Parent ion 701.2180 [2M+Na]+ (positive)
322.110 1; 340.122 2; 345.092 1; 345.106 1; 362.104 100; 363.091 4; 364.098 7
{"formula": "C16H21NO5S", "rdbe": "7", "smiles": "C(=O)(O)C(CC)(CNC(=O)C1CCCS1(=O)=O)c1ccccc1", "instrument": "Bruker timsTOF Pro 2", "collision_energy": "40 eV", "ccs": "249.5"}
